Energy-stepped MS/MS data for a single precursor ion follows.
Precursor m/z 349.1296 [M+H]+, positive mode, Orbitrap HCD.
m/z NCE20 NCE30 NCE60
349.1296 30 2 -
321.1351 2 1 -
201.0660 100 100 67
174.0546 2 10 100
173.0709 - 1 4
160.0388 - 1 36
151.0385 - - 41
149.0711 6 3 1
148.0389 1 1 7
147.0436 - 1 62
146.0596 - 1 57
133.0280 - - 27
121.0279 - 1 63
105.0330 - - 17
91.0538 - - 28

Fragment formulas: 201.0660 C11H9N2O2+; 160.0388 C9H6NO2+; 121.0279 C7H5O2+; 105.0330 C7H5O+; 91.0538 C7H7+. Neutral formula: C19H16N4O3. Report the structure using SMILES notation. Cn1cc(Oc2ccccc2C(=O)Nc2ccc3c(c2)CC(=O)N3)cn1.
